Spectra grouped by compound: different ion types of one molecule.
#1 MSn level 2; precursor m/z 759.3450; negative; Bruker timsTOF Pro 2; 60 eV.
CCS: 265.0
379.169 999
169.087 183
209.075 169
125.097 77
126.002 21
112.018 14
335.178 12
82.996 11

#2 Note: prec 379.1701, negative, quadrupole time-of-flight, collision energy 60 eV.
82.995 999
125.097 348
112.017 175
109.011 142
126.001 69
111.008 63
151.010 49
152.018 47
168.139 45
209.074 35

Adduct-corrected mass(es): 380.1761 from 759.3450 as [2M-H]-; 380.1774 from 379.1701 as [M-H]-.
Question: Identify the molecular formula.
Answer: C19H28N2O4S
Question: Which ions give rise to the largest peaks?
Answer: from the [M-H]- precursor, 126.001 C5H4NOS-, 125.097 C8H13O-, 112.017 C5H4O3-, 111.008 C5H3O3-, 82.995 C4H3S-
Question: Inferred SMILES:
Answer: CC(C)CC(C)(CC(=O)O)C(=O)N1CCCN(C(=O)c2ccsc2)CC1
